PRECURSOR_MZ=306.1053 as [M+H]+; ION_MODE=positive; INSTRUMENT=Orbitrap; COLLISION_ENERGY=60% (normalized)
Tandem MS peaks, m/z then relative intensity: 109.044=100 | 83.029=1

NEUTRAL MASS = 305.0983
FORMULA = C17H17ClFNO
DIAGNOSTIC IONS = 109.044 = fluorobenzyl
GROUPS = secondary amine, benzene ring, aryl fluoride, aryl chloride
SMILES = Fc1ccccc1COc1ccc(Cl)cc1CNC1CC1
